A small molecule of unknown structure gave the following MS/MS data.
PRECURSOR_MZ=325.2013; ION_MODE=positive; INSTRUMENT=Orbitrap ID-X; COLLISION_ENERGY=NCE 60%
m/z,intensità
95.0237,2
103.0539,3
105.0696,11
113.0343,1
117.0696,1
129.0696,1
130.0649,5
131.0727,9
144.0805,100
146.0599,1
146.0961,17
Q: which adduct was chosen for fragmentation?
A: [M+H]+
Q: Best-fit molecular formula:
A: C19H24N4O
Q: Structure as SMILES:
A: CN1Cc2ccccc2C(NC(=O)c2ccnn2C2CCCC2)C1
